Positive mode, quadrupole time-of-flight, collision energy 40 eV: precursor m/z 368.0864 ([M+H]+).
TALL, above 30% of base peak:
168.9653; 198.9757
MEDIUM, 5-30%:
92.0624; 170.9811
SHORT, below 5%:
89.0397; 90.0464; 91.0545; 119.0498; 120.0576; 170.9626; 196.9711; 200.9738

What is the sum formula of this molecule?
C17H22BrNO3
What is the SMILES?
COc1ccc(Br)cc1CN1C(C(=O)O)CC2CCCCC21
